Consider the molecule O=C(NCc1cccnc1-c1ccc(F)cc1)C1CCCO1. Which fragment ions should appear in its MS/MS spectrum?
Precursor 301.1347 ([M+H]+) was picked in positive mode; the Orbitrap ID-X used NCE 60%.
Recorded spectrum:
S [> 30 %]:
71.049,185.063,186.071
M [5–30 %]:
159.060,166.065,188.087,203.098
W [≤ 5 %]:
41.038,43.054,174.071,184.055,201.082
